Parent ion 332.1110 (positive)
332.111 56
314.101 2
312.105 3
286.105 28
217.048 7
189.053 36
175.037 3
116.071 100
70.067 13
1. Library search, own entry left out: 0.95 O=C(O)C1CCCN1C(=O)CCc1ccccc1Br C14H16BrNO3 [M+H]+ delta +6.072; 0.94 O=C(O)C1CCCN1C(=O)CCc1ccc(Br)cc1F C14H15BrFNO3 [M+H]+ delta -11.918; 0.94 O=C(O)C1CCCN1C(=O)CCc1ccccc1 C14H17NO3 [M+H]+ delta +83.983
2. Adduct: [M+H]+
3. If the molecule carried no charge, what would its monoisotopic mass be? 331.1031
4. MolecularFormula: C15H16F3NO4
5. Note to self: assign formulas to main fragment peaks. 286.105 C14H15F3NO2+; 217.048 C10H8F3O2+; 189.053 C9H8F3O+; 116.071 C5H10NO2+; 70.067 C4H8N+
6. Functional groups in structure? carboxylic acid, amide, benzene ring, pyrrolidine, trifluoromethyl
7. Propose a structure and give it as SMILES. O=C(O)C1CCCN1C(=O)CCc1ccccc1OC(F)(F)F
8. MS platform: Bruker timsTOF Pro 2
9. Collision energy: 20 eV
10. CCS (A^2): 166.1
